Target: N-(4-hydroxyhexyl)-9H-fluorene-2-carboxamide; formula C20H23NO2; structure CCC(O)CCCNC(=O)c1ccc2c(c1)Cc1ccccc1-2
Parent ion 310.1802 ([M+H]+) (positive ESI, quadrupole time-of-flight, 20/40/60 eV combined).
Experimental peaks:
193.0663	999
165.0710	648
292.1701	164
164.0625	23
310.1816	21
CCS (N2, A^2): 179.8
